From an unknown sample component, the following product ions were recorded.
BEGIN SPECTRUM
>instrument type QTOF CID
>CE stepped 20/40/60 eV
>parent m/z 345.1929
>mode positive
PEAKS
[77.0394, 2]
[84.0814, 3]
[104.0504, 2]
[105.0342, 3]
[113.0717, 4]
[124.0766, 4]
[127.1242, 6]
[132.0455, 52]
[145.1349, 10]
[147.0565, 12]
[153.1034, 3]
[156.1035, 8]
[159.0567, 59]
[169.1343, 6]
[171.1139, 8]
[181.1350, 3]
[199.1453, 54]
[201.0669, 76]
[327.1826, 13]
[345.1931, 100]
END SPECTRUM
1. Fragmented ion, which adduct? [M+H]+
2. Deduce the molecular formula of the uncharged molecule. C18H24N4O3
3. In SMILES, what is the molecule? c1nn(CCC(=O)N2CCN(CC(C)O)CC2)c2ccccc2c1=O
4. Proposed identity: 1-{3-[4-(2-hydroxypropyl)piperazin-1-yl]-3-oxopropyl}-1,4-dihydrocinnolin-4-one
